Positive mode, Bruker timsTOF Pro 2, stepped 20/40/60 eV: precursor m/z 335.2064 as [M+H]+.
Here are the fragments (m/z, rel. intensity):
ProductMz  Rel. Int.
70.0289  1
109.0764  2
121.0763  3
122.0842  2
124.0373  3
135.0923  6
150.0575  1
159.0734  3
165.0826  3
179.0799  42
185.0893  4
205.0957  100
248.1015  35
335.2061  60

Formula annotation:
C15H25F3N4O
Name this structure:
1-{1-[3,5-dimethyl-1-(2,2,2-trifluoroethyl)-1H-pyrazol-4-yl]ethyl}-3-(2-methylbutan-2-yl)urea
Structure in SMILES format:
CCC(C)(C)NC(=O)NC(C)c1c(C)nn(CC(F)(F)F)c1C
